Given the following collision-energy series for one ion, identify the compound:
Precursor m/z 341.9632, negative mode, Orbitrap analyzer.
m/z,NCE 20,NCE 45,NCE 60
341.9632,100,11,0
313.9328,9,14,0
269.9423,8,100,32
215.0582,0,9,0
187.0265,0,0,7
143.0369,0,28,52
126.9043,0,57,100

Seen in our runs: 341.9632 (C12H9INO3-) tops the low-energy scan, 126.9043 (I-) tops the high-energy scan.
Adduct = [M-H]-
Fragments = 313.9328 C10H5INO3-; 269.9423 C9H5INO-; 143.0369 C9H5NO-; 126.9043 I-
Formula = C12H10INO3
Smiles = CCOC(=O)c1c[nH]c2c(I)cccc2c1=O
